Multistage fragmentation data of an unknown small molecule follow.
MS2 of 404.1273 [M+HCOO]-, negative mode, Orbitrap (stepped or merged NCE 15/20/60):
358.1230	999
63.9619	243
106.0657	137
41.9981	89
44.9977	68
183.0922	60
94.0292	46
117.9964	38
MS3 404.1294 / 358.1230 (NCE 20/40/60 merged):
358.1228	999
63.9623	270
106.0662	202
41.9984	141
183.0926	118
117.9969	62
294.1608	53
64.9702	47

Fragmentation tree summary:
C19H22N3O5S-, minus CH2O2 gives C18H20N3O3S-
formula	C18H21N3O3S
smiles	CN(c1ccccc1)c1ccc(C(=O)NC2CCS(=O)(=O)CC2)cn1
